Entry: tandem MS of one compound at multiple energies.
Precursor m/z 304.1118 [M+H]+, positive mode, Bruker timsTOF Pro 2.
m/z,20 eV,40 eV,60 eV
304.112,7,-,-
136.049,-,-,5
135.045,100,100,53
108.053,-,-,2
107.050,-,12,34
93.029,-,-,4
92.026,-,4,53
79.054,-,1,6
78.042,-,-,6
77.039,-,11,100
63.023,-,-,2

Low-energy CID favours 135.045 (C8H7O2+), whereas high-energy CID favours 77.039 (C6H5+).
Assigned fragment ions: 135.045 C8H7O2+, 107.050 C7H7O+, 77.039 C6H5+
From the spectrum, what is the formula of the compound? C15H17N3O2S
SMILES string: COc1ccc(C(=O)N2CCN(c3nccs3)CC2)cc1
